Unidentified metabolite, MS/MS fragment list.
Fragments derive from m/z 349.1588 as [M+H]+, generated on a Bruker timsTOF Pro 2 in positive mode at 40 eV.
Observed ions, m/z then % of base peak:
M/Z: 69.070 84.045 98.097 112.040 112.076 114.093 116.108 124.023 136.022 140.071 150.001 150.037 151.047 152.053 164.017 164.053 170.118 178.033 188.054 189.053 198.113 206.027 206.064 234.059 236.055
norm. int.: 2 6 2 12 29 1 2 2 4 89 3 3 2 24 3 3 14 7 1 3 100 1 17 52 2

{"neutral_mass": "348.1508", "formula": "C18H24N2O3S", "groups": "amide, thioether, benzene ring, morpholine", "smiles": "C(CC(=O)N1CC(C)OCC1C)C(=O)N1CCSc2ccccc21", "name": "1-(3,4-dihydro-2H-1,4-benzothiazin-4-yl)-4-(2,5-dimethylmorpholin-4-yl)butane-1,4-dione"}
